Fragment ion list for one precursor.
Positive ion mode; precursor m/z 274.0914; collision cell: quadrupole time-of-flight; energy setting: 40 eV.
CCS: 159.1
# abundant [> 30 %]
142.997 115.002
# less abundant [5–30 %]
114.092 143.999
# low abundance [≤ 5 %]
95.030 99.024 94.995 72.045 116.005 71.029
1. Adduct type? [M+H]+
2. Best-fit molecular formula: C12H16FNO3S
3. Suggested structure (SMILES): CCCNC(=O)CCS(=O)(=O)c1ccc(F)cc1
